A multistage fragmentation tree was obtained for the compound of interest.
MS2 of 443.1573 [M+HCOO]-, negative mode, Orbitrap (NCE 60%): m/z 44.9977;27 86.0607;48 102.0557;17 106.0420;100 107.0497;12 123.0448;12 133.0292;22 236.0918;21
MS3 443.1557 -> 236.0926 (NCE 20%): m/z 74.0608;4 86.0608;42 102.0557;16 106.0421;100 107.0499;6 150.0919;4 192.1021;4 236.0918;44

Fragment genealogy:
C21H23N4O7- -(C9H9N3O3)-> C12H14NO4-
- Assigned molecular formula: C20H22N4O5
- Compound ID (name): Camostat Mesilate
- Compound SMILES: CN(C)C(=O)COC(=O)Cc1ccc(OC(=O)c2ccc(N=C(N)N)cc2)cc1
